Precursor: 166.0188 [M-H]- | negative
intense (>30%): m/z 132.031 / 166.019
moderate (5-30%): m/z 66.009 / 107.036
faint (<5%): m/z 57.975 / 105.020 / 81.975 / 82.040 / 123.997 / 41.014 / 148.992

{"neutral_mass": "167.0266", "formula": "C5H5N5S", "fragments": "132.031 C5H2N5-", "class": "Organoheterocyclic compounds > Imidazopyrimidines > Purines and purine derivatives", "np_class": "Alkaloids / Pseudoalkaloids / Purine alkaloids", "smiles": "Nc1nc(S)c2[nH]cnc2n1", "name": "6-Thioguanine", "instrument": "Orbitrap ID-X", "collision_energy": "merged NCE 20/30/60"}
